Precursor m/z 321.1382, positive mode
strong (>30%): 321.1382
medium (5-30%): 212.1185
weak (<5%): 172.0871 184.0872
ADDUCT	[M+H]+
NEUTRAL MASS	320.1307
CANDIDATE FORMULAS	C13H14F2N8 (-0.1 ppm), C9H19F3N4O5 (+0.5 ppm), C15H20N4O2S (+0.7 ppm), C10H15F3N8O (-3.6 ppm), C14H24O6S (+4.9 ppm); 24 CHNOPSFCl formulas within 5 ppm
FORMULA	C15H20N4O2S
FRAGMENTS	212.1185 C13H14N3+
SMILES	Cc1nc2ccccc2nc1N1CCC(N(C)S(C)(=O)=O)C1
INSTRUMENT	Orbitrap ID-X
COLLISION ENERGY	20% (normalized)
